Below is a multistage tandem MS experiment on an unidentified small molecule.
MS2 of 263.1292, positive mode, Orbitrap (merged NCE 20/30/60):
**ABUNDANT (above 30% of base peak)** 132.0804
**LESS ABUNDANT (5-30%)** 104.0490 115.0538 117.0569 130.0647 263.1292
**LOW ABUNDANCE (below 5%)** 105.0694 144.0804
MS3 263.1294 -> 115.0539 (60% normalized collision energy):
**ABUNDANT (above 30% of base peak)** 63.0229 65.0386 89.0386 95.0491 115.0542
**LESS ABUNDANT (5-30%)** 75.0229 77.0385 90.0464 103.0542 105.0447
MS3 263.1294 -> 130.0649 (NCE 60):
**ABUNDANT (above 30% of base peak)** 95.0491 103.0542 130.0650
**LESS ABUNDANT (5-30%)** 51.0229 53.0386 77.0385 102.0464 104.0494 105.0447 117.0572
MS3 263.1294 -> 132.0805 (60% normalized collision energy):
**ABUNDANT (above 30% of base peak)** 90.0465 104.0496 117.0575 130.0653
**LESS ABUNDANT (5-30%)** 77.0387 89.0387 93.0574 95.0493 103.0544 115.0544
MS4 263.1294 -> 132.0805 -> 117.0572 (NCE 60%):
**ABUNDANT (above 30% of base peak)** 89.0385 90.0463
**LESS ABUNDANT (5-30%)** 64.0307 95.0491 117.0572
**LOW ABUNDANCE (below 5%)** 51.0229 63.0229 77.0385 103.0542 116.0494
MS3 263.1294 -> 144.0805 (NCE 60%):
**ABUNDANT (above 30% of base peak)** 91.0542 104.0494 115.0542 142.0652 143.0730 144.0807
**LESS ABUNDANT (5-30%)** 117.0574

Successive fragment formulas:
C16H15N4+ -(C7H8N4)-> C9H7+
C16H15N4+ -(C7H7N3)-> C9H8N+
C16H15N4+ -(C7H5N3)-> C9H10N+ -(CH3)-> C8H7N+
C16H15N4+ -(C6H5N3)-> C10H10N+
Adduct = [M+H]+
Formula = C16H14N4
Smiles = N#Cc1cccc(N2CCC=C(c3ccncc3)C2)n1
